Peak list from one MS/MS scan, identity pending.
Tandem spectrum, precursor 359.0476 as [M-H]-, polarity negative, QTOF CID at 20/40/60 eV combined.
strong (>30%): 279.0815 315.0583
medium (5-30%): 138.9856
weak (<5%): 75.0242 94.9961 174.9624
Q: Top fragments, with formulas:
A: 315.0583 C13H16ClN2O3S-; 279.0815 C13H15N2O3S-; 138.9856 C6H3O2S-; 75.0242 C6H3-
Q: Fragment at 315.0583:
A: C13H16ClN2O3S-
Q: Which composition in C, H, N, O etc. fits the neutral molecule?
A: C14H17ClN2O5S
Q: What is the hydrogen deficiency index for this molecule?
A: 7
Q: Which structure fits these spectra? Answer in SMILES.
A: c1cc(S(=O)(=O)NCC(=O)N2CCCCC2)cc(Cl)c1C(=O)O
